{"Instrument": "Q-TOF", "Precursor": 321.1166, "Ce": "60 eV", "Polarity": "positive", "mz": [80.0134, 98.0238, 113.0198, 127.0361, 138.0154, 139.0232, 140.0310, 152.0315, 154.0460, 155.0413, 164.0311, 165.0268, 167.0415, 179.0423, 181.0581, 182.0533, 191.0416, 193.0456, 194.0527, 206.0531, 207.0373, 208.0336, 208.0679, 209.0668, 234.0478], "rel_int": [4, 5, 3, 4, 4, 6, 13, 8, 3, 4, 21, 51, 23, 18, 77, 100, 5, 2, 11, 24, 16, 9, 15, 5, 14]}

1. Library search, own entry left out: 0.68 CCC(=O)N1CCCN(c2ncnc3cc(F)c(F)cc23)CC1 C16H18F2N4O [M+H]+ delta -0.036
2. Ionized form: [M+H]+
3. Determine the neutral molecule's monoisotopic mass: 320.1085
4. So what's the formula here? C15H14F2N4O2
5. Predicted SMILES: CC(C)N1C(=O)CC(Nc2ncnc3cc(F)c(F)cc23)C1=O
